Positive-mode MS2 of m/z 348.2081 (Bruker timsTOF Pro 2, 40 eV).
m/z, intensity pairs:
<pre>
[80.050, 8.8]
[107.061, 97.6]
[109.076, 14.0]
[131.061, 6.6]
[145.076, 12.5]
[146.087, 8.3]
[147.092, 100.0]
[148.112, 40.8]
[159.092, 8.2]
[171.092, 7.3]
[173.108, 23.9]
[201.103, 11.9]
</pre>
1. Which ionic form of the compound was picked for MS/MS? [M+H]+
2. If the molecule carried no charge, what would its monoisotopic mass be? 347.1998
3. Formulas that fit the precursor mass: C22H25N3O (+3.1 ppm), C15H22FN9 (+7.5 ppm), C15H30N3O4P (+9.9 ppm); 27 CHNOPSFCl formulas within 10 ppm
4. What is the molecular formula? C22H25N3O
5. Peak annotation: 201.103 C12H13N2O+, 173.108 C11H13N2+, 148.112 C10H14N+, 147.092 C9H11N2+, 145.076 C9H9N2+, 109.076 C6H9N2+, 107.061 C6H7N2+, 80.050 C5H6N+
6. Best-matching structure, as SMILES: C#CCCCC(=O)Nc1ncccc1CN1CCc2ccccc2CC1
